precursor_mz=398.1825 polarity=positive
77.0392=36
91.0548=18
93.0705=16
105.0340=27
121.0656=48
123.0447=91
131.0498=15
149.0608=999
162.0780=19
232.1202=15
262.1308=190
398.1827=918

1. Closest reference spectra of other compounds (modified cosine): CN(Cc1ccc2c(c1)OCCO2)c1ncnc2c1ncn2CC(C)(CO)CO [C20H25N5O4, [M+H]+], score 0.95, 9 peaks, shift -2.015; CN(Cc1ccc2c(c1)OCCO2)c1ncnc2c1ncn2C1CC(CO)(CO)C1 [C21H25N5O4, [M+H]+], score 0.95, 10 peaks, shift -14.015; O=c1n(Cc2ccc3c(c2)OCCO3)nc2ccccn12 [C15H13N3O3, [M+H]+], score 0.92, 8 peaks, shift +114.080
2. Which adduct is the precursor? [M+H]+
3. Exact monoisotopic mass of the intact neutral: 397.1750
4. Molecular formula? C20H23N5O4
5. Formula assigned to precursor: C20H24N5O4+
6. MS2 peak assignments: 262.1308 C12H16N5O2+; 149.0608 C9H9O2+; 123.0447 C7H7O2+
7. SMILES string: CN(Cc1ccc2c(c1)OCCO2)c1ncnc2c1ncn2CC1(CO)COC1
8. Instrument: Bruker timsTOF Pro 2
9. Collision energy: 20/40/60 eV combined
10. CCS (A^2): 197.8
